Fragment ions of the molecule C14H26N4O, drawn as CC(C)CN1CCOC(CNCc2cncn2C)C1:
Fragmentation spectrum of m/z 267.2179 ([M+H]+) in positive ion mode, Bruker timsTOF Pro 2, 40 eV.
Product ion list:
83.061 28 C4H7N2+
86.061 2 C4H8NO+
95.061 100 C5H7N2+
142.123 6 C8H16NO+
CCS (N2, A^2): 173.8
